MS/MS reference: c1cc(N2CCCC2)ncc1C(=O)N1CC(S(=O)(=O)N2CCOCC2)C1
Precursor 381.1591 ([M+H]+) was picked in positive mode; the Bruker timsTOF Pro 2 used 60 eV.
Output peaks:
119.062 11 C7H7N2+
120.071 15 C4H12N2S+
133.077 4 C8H9N2+
147.093 33 C9H11N2+
148.101 100 C9H12N2+
162.067 15 C8H8N3O+
174.068 22 C9H8N3O+
174.103 6 C10H12N3+
175.087 7 C10H11N2O+
175.124 7
176.129 4
177.103 3 C10H13N2O+
188.083 6 C10H10N3O+
202.098 7 C11H12N3O+
203.118 3 C12H15N2O+
204.114 18 C11H14N3O+
214.099 16 C12H12N3O+
216.114 62 C12H14N3O+
228.114 3 C13H14N3O+
230.130 12 C13H16N3O+
Ion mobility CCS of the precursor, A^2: 198.7
